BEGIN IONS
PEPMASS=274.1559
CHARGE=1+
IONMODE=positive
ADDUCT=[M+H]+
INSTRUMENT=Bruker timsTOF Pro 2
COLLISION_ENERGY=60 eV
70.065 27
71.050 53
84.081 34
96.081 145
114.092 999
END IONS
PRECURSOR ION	C15H20N3O2+
DIAGNOSTIC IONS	84.081 = tetrahydropyridinium (piperidine type)
FORMULA	C15H19N3O2
RDBE	8
GROUPS	alcohol, tertiary amine, benzene ring, piperidine
SMILES	Cc1ccc(-c2noc(CN3CCC(O)CC3)n2)cc1
NAME	1-{[3-(4-methylphenyl)-1,2,4-oxadiazol-5-yl]methyl}piperidin-4-ol
